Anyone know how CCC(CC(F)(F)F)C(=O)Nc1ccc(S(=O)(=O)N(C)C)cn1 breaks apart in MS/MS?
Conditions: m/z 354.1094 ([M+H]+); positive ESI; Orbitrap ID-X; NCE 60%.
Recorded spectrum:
strong (>30%): 85.0447 [C5H6F+] 111.0552 95.0603 [C5H7N2+]
medium (5-30%): 108.0113 [C2H6NO2S+] 94.0525 [C5H6N2+] 159.0222 [C5H7N2O2S+] 77.0196 [C3H3F2+] 202.0646 [C7H12N3O2S+]
